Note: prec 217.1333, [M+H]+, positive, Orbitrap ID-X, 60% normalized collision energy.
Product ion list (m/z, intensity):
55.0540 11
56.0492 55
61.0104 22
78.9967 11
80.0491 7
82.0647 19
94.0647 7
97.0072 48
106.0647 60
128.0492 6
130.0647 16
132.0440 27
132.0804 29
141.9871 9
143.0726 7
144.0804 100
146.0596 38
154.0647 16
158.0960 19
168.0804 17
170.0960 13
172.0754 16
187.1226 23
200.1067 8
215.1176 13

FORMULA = C13H16N2O
SMILES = O=C1Nc2ccccc2CC12CCNCC2
